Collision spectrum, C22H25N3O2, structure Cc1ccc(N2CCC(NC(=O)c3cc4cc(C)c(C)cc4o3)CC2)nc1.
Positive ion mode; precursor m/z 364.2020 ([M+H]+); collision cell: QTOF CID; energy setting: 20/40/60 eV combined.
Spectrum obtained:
mass/charge         int  assignment
   364.2025          88 C22H26N3O2+
   175.1234          35   C11H15N2+
   173.0600          15    C11H9O2+
   147.0919          15    C9H11N2+
   121.0765         100     C7H9N2+
   117.0703           5       C9H9+
    92.0499          15      C6H6N+
CCS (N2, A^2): 198.2
